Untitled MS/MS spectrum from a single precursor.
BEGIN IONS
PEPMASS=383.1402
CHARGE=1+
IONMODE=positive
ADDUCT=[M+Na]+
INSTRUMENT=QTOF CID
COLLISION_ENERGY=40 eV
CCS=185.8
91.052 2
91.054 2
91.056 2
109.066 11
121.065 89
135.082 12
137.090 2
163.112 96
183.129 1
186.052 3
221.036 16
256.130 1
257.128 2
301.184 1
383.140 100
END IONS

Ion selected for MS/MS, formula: C19H24N2NaO3S+. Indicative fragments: 91.054 = benzyl/tropylium. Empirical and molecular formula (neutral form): C19H24N2O3S. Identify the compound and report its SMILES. COc1ccc(C(NC(=O)CCNC(=O)c2ccsc2)C(C)C)cc1.
